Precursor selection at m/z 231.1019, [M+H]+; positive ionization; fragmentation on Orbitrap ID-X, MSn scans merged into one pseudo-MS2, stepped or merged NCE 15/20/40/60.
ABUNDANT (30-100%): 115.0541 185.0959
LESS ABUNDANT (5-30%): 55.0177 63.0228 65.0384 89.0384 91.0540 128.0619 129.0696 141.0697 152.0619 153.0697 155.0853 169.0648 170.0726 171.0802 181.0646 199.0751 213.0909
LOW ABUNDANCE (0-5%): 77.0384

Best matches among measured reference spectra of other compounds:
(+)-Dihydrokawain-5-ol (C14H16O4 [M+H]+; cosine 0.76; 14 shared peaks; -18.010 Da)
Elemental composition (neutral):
C14H14O3
Interpreted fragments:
185.0959 C13H13O+; 155.0853 C12H11+; 115.0541 C9H7+
Structural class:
Phenylpropanoids and polyketides / Kavalactones
Which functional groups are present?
lactone, methoxy, benzene ring
Elucidated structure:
COC1=CC(=O)OC(C=Cc2ccccc2)C1
Give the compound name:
Kawain
